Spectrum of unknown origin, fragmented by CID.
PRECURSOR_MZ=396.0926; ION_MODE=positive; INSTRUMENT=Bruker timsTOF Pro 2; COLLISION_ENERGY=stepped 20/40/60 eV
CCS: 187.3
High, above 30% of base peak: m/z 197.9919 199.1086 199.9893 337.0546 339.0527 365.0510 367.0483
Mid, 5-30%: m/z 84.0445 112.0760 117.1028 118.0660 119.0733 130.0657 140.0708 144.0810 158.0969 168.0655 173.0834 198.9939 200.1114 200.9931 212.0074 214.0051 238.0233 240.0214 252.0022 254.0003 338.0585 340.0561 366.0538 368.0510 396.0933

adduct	[M+H]+
neutral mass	395.0845
fragments	365.0510 C16H18BrN2O3+, 337.0546 C15H18BrN2O2+, 199.1086 C9H15N2O3+, 197.9919 C8H9BrN+, 112.0760 C6H10NO+
formula	C17H22BrN3O3
rdbe	8
smiles	C(=O)(CN(CC)C(=O)C1CC(=O)N(c2ccc(Br)c(C)c2)C1)NC
name	2-{1-[1-(4-bromo-3-methylphenyl)-5-oxopyrrolidin-3-yl]-N-ethylformamido}-N-methylacetamide
